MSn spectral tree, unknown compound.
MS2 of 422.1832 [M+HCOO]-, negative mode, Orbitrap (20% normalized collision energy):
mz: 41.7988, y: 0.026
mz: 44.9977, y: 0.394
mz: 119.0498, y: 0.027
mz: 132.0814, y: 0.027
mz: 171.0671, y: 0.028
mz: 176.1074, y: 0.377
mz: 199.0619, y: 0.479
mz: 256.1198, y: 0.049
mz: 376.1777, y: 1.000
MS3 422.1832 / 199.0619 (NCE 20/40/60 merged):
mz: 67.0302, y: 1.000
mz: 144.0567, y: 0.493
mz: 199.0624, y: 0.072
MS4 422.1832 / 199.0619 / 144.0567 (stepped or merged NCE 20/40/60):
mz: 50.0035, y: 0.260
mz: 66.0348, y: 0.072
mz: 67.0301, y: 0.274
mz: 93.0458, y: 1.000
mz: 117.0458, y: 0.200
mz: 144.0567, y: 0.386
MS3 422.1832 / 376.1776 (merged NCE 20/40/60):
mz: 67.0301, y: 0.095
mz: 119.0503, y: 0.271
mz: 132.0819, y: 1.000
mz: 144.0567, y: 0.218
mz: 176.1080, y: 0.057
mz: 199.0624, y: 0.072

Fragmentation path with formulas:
C22H24N5O4-, minus C12H17NO3 gives C10H7N4O-, minus C2HNO gives C8H6N3-
C22H24N5O4-, minus CH2O2 gives C21H22N5O2-
1. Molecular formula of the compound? C21H23N5O2
2. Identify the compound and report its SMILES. CC1CN(C(=O)NCc2ccc(-n3ccnc3)nc2)CC(c2ccccc2)O1
